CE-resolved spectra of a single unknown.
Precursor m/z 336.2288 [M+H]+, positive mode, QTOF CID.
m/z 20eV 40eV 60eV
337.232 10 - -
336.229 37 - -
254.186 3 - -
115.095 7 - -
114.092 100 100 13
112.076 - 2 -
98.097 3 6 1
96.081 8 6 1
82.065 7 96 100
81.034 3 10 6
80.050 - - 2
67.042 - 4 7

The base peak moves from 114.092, C6H12NO+, at the lowest energy to 82.065, C5H8N+, at the highest.
Proposed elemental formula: C18H29N3O3
Structure, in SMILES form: C1C(OC)CC(C(=O)N(Cc2ccco2)C2CCN(C)CC2)N1C
